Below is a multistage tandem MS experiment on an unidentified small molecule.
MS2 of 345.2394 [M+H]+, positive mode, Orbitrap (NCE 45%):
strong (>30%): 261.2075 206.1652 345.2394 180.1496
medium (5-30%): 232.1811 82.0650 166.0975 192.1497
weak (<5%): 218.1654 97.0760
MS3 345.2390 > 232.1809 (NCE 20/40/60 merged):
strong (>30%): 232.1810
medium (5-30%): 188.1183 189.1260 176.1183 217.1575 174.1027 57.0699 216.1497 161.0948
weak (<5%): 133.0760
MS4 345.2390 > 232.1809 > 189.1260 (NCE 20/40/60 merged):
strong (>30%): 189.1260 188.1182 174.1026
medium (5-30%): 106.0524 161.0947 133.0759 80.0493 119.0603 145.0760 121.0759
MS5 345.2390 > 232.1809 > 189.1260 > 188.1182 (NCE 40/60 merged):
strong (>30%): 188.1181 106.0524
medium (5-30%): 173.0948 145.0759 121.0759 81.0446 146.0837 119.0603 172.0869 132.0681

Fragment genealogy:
C18H29N6O+ -(C4H7N3O)-> C14H22N3+ -(C3H7)-> C11H15N3+ -(H)-> C11H14N3+
1. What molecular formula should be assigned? C18H28N6O
2. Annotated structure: CCc1cc(N2CCN(Cc3nnc(C)o3)CC2)nc(C(C)(C)C)n1
